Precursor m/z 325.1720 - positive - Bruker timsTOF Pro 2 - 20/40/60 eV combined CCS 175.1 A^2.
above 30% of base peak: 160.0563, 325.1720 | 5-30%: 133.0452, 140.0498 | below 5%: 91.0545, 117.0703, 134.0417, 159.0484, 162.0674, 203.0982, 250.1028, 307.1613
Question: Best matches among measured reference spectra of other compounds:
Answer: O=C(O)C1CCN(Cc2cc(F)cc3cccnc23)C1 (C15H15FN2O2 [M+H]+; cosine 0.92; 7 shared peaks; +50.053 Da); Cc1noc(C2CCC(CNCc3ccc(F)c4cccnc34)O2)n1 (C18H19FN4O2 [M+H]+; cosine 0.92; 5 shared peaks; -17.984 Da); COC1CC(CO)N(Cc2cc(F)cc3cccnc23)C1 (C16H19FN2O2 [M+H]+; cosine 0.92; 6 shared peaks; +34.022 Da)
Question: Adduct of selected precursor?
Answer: [M+H]+
Question: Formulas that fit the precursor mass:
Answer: C12H28N4O2S2 (-2.0 ppm), C20H21FN2O (+2.9 ppm), C16H27ClF2O2 (-6.3 ppm), C19H29ClS (-9.6 ppm); 32 CHNOPSFCl formulas within 10 ppm
Question: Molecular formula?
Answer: C20H21FN2O
Question: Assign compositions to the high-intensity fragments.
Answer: 160.0563 C10H7FN+; 159.0484 C10H6FN+; 140.0498 C10H6N+
Question: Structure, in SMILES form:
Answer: CN(Cc1cc(F)cc2cccnc12)CC(O)Cc1ccccc1
